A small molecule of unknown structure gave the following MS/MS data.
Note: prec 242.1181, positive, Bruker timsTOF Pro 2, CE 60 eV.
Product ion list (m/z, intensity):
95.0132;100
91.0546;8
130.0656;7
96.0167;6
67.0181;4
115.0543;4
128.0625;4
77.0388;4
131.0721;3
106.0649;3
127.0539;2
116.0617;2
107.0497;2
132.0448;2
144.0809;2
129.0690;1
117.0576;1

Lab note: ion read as [M+H]+, so M = 242.1181 - 1.0073 = 241.1108 Da.
Formula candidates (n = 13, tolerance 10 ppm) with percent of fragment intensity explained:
C15H15NO2 +2.3 ppm, 96%
C12H16FNO3 -2.5 ppm, 82%
C10H16ClN5 +5.8 ppm, 80%
The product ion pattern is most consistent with C15H15NO2 (mass error +2.3 ppm, RDBE 9).
Which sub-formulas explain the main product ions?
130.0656 C9H8N+, loss of C6H8O2
115.0543 C9H7+, loss of C6H9NO2
95.0132 C5H3O2+, loss of C10H13N
91.0546 C7H7+, loss of C8H9NO2; benzyl/tropylium
67.0181 C4H3O+, loss of C11H13NO
Rough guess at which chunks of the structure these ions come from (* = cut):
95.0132 *C(=O)c1ccoc1
67.0181 *c1ccoc1
Match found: C15H15NO2 / O=C(Nc1cccc2c1CCCC2)c1ccoc1
